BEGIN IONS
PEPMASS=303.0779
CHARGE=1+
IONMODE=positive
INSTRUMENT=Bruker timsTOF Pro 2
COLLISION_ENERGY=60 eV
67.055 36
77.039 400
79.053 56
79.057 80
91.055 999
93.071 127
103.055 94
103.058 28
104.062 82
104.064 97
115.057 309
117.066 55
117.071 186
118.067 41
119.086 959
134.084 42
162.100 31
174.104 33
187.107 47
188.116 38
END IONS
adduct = [M+Na]+
formula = C13H16N2O3S
precursor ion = C13H16N2NaO3S+
fragments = 119.086 C9H11+; 117.071 C9H9+; 93.071 C7H9+; 91.055 C7H7+; 77.039 C6H5+
rdbe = 7
smiles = Cc1ccc(C)c(CS(=O)(=O)Cc2nnc(C)o2)c1
